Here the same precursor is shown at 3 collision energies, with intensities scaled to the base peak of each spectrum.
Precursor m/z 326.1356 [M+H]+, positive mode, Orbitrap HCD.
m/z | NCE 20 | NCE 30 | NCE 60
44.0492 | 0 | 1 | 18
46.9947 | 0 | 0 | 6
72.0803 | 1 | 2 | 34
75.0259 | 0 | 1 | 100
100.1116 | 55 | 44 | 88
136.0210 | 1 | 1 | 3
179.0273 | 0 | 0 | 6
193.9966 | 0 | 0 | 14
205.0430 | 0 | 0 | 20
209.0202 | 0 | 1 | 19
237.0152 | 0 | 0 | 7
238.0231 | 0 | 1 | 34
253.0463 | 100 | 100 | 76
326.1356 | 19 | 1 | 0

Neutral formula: C15H23N3OS2. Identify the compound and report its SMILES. CCN(CC)CCOc1nc(SC)nc2sc(C)c(C)c12.
